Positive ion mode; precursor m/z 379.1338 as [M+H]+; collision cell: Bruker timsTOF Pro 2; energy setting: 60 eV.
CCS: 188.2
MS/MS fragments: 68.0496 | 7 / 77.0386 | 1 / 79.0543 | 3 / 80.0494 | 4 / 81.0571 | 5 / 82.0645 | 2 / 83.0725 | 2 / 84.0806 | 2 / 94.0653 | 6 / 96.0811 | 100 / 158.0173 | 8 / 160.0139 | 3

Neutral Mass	378.1259
Precursor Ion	C18H21ClFN4O2+
Fragments	158.0173 C7H6ClFN+; 96.0811 C6H10N+; 94.0653 C6H8N+; 80.0494 C5H6N+; 68.0496 C4H6N+
Formula	C18H20ClFN4O2
Rdbe	10
Groups	amide, tertiary amine, benzene ring, piperidine, aryl fluoride, aryl chloride
Smiles	c1(C2CC2)nc(C2CCCCN2CC(=O)Nc2cc(Cl)ccc2F)no1
